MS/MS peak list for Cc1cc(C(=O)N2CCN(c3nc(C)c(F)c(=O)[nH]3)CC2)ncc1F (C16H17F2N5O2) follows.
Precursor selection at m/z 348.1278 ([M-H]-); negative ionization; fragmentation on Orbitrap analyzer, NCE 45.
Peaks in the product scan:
faint (≤ 5 %): m/z 166.042
moderate (5–30 %): m/z 67.030 348.127 [C16H16F2N5O2-]
intense (> 30 %): m/z 41.998 [CNO-] 153.046 168.057 194.073
